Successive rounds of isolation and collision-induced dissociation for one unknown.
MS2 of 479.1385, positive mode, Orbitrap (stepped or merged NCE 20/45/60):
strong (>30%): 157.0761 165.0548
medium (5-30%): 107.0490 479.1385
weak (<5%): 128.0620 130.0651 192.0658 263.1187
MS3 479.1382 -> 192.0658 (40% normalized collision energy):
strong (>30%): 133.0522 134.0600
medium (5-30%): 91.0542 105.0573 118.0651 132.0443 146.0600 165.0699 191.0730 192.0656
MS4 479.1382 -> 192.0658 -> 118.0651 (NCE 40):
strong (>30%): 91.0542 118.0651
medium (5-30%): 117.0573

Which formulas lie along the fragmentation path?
C24H23N4O5S+ -(C14H13N3O2S)-> C10H10NO3+
Ionization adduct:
[M+H]+
Proposed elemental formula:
C24H22N4O5S
What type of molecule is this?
Azoles / Pyrazoles
Connectivity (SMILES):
O=C(O)COc1cccc(CN(Cc2ccc(-n3cccn3)cc2)S(=O)(=O)c2cccnc2)c1
State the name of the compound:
Taprenepag
